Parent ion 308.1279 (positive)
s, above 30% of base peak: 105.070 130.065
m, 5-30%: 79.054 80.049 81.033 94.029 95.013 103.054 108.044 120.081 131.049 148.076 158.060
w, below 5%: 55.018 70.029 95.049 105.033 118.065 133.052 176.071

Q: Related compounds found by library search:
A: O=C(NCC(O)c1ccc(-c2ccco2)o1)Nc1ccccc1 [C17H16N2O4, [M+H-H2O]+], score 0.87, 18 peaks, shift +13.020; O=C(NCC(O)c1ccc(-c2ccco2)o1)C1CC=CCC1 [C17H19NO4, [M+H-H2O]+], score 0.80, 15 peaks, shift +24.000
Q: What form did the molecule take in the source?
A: [M+H-H2O]+
Q: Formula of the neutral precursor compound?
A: C19H19NO4
Q: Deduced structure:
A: Cc1cccc(CC(=O)NCC(O)c2ccc(-c3ccco3)o2)c1
Q: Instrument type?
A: Orbitrap ID-X
Q: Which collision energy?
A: NCE 60%
